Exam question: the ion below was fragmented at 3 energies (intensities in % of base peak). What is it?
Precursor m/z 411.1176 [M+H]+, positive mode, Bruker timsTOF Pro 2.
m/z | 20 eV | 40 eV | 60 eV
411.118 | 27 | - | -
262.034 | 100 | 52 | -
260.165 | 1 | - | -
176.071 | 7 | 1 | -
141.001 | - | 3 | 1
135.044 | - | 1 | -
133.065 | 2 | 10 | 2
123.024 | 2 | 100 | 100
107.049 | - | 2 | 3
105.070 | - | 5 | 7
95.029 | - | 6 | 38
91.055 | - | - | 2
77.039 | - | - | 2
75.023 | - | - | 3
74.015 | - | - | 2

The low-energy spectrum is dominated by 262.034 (C13H9FNO2S+), the high-energy spectrum by 123.024 (C7H4FO+).
Assigned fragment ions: 262.034 C13H9FNO2S+, 133.065 C9H9O+, 123.024 C7H4FO+, 95.029 C6H4F+. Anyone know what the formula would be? C22H19FN2O3S. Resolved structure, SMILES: Cc1cc(NC(=O)c2cccc(F)c2)sc1C(=O)N1CCOc2ccccc2C1.
